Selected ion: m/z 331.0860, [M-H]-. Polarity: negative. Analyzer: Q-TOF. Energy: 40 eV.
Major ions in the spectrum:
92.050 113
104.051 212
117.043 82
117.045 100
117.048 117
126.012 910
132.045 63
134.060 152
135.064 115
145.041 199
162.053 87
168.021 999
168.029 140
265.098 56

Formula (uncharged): C17H17ClN2O3
Major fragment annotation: 265.098 C16H13N2O2-, 168.021 C8H7ClNO-, 145.041 C8H5N2O-, 134.060 C8H8NO-, 132.045 C8H6NO-, 126.012 C6H5ClN-, 104.051 C7H6N-, 92.050 C6H6N-
Compound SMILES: CC(=O)Nc1ccc(Cl)c(C(=O)NC(CO)c2ccccc2)c1
